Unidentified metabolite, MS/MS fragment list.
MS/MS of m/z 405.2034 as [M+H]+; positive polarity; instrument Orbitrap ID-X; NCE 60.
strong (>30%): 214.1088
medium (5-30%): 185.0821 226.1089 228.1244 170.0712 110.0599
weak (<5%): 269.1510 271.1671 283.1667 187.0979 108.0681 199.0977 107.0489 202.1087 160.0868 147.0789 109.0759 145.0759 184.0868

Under [M+H]+, neutral M equals 405.2034 - 1.0073 = 404.1961 Da.
57 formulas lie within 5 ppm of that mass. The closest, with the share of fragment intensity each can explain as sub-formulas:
C22H24N6O2 +0.1 ppm, 100%
C18H29FN2O7 +0.6 ppm, 89%
C17H25ClN10 +2.2 ppm, 94%
C19H25FN6O3 -2.7 ppm, 100%
Rather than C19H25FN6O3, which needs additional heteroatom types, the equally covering C22H24N6O2 is selected (+0.1 ppm, RDBE 14).
How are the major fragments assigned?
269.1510 C14H17N6+, loss of C8H8O2
228.1244 C12H14N5+, loss of C10H11NO2
226.1089 C12H12N5+, loss of C10H13NO2
214.1088 C11H12N5+, loss of C11H13NO2
185.0821 C10H9N4+, loss of C12H16N2O2
170.0712 C10H8N3+, loss of C12H17N3O2
110.0599 C6H8NO+, loss of C16H17N5O
Compound: Cc1ccnc(Nc2ccc(N3CCN(C(=O)COc4ccccc4)CC3)nn2)c1; Formula: C22H24N6O2
